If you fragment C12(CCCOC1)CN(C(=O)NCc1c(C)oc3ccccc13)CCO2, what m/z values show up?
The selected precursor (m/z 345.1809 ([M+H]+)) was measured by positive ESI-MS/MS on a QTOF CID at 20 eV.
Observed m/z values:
97.0659 Th / 49, 145.0656 Th / 67, 184.0975 Th / 1000, 201.1233 Th / 20, 202.1082 Th / 25, 213.1241 Th / 705
Ion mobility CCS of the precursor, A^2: 178.0
